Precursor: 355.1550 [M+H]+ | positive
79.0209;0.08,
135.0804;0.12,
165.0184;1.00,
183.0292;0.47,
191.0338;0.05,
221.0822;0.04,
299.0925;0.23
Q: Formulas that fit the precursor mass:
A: C15H28Cl2N2O3 (+0.1 ppm), C17H18F4N4 (+2.7 ppm), C21H22O5 (+2.8 ppm); 33 CHNOPSFCl formulas within 5 ppm
Q: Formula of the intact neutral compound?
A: C21H22O5
Q: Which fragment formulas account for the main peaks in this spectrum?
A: 299.0925 C17H15O5+; 221.0822 C12H13O4+; 191.0338 C10H7O4+; 165.0184 C8H5O4+; 135.0804 C9H11O+
Q: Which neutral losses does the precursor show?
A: C4H8 (butene) to 299.0925
Q: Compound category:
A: Flavonoids / Flavans
Q: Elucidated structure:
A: COc1ccc(C2CC(=O)c3c(cc(O)c(CC=C(C)C)c3O)O2)cc1
Q: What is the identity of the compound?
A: 5,7-dihydroxy-2-(4-methoxyphenyl)-6-(3-methylbut-2-enyl)-2,3-dihydrochromen-4-one
Q: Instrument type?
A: Orbitrap ID-X
Q: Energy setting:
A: 30% (normalized)
